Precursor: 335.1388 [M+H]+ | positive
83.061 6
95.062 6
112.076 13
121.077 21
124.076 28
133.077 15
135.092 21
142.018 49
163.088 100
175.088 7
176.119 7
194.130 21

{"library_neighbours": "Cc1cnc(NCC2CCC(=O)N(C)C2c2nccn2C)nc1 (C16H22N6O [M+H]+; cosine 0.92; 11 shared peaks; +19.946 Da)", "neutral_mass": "334.1309", "formula": "C15H19ClN6O", "precursor_ion": "C15H20ClN6O+", "fragments": "194.130 C10H16N3O+, 142.018 C5H5ClN3+, 135.092 C8H11N2+, 124.076 C7H10NO+, 121.077 C7H9N2+, 112.076 C6H10NO+, 95.062 C5H7N2+, 83.061 C4H7N2+", "smiles": "CN1C(=O)CCC(CNc2ncc(Cl)cn2)C1c1nccn1C", "instrument": "Bruker timsTOF Pro 2", "collision_energy": "40 eV", "ccs": "175.5"}
